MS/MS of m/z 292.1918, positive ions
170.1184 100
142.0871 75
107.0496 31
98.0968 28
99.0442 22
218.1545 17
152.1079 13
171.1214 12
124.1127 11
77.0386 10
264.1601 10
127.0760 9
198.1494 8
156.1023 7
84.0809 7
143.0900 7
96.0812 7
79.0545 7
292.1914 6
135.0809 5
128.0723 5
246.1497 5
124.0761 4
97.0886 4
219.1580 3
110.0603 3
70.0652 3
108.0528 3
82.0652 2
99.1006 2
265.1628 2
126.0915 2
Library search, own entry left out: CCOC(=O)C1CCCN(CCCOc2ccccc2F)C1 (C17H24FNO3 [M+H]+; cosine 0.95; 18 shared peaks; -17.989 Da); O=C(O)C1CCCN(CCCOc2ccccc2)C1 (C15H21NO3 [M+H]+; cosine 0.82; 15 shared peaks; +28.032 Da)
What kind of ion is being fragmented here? [M+H]+
Neutral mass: 291.1834
Molecular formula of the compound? C17H25NO3
The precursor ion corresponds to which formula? C17H26NO3+
Notes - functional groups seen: ester; tertiary amine; benzene ring; piperidine
Deduced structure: CCOC(=O)C1CCCN(CCCOc2ccccc2)C1
Instrument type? Bruker timsTOF Pro 2
Which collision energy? 40 eV
Collision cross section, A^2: 172.2
